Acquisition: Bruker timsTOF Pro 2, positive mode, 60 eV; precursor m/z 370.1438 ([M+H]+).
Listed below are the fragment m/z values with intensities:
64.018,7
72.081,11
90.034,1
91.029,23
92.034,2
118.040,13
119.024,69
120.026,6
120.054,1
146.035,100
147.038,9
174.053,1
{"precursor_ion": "C19H21ClN5O+", "fragments": "146.035 C7H4N3O+; 118.040 C6H4N3+; 72.081 C4H10N+", "formula": "C19H20ClN5O", "rdbe": "12", "smiles": "O=C(NCC(c1cccc(Cl)c1)N1CCCC1)c1ccc2nncn2c1"}
